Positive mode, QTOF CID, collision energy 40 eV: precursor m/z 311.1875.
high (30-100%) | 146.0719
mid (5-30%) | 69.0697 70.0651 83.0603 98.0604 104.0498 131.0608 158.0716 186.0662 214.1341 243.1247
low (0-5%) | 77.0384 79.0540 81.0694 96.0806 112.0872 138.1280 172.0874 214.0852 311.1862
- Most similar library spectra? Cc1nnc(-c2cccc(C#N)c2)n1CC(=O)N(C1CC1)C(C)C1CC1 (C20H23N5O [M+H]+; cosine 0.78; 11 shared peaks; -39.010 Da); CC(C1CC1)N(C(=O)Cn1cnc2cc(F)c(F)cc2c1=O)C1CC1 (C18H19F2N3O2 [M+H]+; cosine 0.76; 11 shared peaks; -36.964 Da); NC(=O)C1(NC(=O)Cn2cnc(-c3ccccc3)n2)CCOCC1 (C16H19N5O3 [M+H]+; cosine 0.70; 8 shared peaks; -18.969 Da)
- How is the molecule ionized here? [M+H]+
- Possible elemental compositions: C18H22N4O (+2.8 ppm), C14H27FO6 (+3.4 ppm), C15H26N4OS (-8.1 ppm); 23 CHNOPSFCl formulas within 10 ppm
- Deduce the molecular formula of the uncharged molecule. C18H22N4O
- What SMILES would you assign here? CC(C1CC1)N(C(=O)Cn1cnc(-c2ccccc2)n1)C1CC1
- Which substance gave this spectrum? N-cyclopropyl-N-(1-cyclopropylethyl)-2-(3-phenyl-1H-1,2,4-triazol-1-yl)acetamide
